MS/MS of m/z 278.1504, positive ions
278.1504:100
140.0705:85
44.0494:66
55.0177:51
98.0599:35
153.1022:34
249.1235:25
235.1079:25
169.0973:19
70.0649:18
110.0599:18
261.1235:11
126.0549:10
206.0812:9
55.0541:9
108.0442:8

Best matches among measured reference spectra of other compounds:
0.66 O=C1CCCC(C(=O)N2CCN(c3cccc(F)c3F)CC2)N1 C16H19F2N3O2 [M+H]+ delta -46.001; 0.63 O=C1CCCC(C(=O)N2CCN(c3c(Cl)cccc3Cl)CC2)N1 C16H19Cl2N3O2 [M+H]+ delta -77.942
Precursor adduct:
[M+H]+
Formula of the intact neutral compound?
C14H19N3O3
Which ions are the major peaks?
249.1235 C13H17N2O3+, 235.1079 C12H15N2O3+, 153.1022 C8H13N2O+, 110.0599 C6H8NO+, 98.0599 C5H8NO+, 70.0649 C4H8N+, 55.0177 C3H3O+, 44.0494 C2H6N+
Inferred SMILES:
NCCOc1ccc(NC(=O)C2CCC(=O)NC2)cc1
Instrument:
Orbitrap ID-X, MSn scans merged into one pseudo-MS2
Energy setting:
stepped or merged NCE 20/30/40/60
